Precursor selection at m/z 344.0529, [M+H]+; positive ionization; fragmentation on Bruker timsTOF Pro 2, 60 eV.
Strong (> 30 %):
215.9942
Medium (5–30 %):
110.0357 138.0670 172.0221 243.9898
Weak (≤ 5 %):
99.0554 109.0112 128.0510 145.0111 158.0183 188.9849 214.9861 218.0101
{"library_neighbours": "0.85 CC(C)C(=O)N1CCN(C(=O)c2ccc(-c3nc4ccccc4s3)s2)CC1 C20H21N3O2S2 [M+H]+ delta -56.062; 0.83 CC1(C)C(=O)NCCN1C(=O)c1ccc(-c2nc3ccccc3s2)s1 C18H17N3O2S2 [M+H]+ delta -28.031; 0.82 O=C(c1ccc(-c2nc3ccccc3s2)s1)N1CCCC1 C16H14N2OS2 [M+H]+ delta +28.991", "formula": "C16H13N3O2S2", "smiles": "O=C1CN(C(=O)c2ccc(-c3nc4ccccc4s3)s2)CCN1"}
